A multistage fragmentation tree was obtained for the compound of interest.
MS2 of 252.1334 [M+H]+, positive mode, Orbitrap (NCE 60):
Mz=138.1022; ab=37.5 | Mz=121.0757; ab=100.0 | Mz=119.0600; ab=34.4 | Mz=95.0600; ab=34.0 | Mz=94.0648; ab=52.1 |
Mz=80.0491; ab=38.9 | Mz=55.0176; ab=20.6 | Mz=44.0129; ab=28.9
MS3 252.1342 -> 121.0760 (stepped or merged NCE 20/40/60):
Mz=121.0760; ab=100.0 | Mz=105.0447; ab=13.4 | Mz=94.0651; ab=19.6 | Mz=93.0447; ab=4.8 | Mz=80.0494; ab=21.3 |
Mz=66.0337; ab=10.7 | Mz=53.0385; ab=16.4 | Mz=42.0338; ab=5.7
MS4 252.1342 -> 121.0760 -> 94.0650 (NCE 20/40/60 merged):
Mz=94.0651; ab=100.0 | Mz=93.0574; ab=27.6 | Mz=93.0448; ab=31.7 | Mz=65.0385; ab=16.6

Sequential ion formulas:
C12H18N3O3+ -(C5H9NO3)-> C7H9N2+ -(CHN)-> C6H8N+
Formula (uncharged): C12H17N3O3. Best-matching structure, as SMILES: C1CC(=O)N(CC)C(c2cnn(C)c2)C1C(=O)O. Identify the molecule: 1-ethyl-2-(1-methyl-1H-pyrazol-4-yl)-6-oxopiperidine-3-carboxylic acid.
